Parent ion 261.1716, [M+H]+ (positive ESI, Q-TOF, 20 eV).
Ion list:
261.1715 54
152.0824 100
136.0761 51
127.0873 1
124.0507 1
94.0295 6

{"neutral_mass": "260.1637", "candidate_formulas": "C14H20N4O (+2.4 ppm), C12H25N2O2P (-4.0 ppm), C9H20F4N4 (+7.4 ppm), C13H24O5 (+7.5 ppm); 8 CHNOPSFCl formulas within 10 ppm", "formula": "C14H20N4O", "precursor_ion": "C14H21N4O+", "fragments": "152.0824 C7H10N3O+; 136.0761 C8H10NO+; 94.0295 C5H4NO+", "smiles": "CCc1cc(NC(=O)c2cccn2C(C)C)n(C)n1"}
